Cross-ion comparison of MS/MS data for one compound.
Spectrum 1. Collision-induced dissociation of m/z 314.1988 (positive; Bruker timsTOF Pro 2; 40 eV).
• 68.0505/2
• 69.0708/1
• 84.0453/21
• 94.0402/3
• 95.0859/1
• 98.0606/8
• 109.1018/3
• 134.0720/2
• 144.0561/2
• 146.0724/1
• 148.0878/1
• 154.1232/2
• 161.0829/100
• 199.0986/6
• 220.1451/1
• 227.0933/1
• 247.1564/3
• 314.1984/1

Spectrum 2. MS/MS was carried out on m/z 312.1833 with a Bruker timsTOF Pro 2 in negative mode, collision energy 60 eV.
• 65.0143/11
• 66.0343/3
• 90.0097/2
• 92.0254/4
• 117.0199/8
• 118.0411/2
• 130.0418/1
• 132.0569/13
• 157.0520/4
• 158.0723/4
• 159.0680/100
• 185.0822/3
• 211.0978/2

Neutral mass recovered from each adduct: 313.1915 from 314.1988 as [M+H]+; 313.1906 from 312.1833 as [M-H]-.
formula	C17H23N5O
fragments	from the [M+H]+ precursor, 247.1564 C13H19N4O+, 199.0986 C11H11N4+, 161.0829 C8H9N4+, 98.0606 C5H8NO+, 84.0453 C4H6NO+
smiles	C1CC1c1nc(C#N)cc(NC2CCC(=O)NC2C(C)(C)C)n1
name	6-{[(2S,3R)-2-tert-butyl-6-oxopiperidin-3-yl]amino}-2-cyclopropylpyrimidine-4-carbonitrile
